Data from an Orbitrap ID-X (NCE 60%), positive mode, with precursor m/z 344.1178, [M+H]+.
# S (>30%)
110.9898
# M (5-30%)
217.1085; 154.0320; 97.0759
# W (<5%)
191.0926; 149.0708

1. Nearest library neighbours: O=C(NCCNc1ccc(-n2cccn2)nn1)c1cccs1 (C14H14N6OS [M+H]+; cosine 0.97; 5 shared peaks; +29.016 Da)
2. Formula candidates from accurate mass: C16H23ClNO3P (+0.3 ppm), C16H17N5O2S (+0.7 ppm), C16H14F5N3 (-0.8 ppm), C13H18FN5O3S (-2.7 ppm), C14H24Cl2FNO3 (-3.5 ppm); 32 CHNOPSFCl formulas within 5 ppm
3. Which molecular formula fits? C16H17N5O2S
4. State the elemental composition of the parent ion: C16H18N5O2S+
5. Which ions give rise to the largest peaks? 217.1085 C11H13N4O+; 154.0320 C7H8NOS+; 110.9898 C5H3OS+
6. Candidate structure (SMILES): Cc1cc(C)n(-c2ccc(=O)n(CCNC(=O)c3cccs3)n2)n1
